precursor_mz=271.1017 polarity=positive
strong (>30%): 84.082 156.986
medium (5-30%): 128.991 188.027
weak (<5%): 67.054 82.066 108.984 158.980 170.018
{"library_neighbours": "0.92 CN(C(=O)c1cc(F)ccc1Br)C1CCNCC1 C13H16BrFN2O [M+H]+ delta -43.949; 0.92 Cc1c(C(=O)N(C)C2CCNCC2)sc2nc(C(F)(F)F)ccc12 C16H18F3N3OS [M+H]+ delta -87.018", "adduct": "[M+H]+", "candidate_formulas": "C13H16ClFN2O (+3.3 ppm), C13H19ClN2S (-4.9 ppm), C10H22O4S2 (-5.7 ppm); 26 CHNOPSFCl formulas within 10 ppm", "formula": "C13H16ClFN2O", "fragments": "188.027 C8H8ClFNO+, 156.986 C7H3ClFO+, 128.991 C6H3ClF+, 84.082 C5H10N+, 82.066 C5H8N+", "groups": "amide, secondary amine, benzene ring, piperidine, aryl fluoride, aryl chloride", "smiles": "CN(C(=O)c1cccc(F)c1Cl)C1CCNCC1", "instrument": "Bruker timsTOF Pro 2", "collision_energy": "40 eV", "ccs": "158.8"}
